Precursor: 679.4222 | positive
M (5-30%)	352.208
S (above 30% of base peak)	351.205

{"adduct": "[2M+Na]+", "neutral_mass": "328.2151", "formula": "C20H28N2O2", "fragments": "351.205 C20H28N2NaO2+", "instrument": "Bruker timsTOF Pro 2", "collision_energy": "20 eV", "ccs": "260.4"}
